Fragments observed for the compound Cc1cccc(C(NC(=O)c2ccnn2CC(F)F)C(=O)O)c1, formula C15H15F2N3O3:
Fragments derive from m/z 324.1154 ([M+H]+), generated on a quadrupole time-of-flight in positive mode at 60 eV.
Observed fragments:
{"peaks": [[66.0348,76],[77.0398,298],[84.0253,415],[86.0417,96],[91.0550,984],[93.0451,278],[93.0708,405],[95.0256,73],[113.0509,261],[118.0660,154],[119.0492,579],[121.0659,79],[139.0312,1000],[144.0814,118],[146.0611,435]]}
CCS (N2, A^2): 177.4
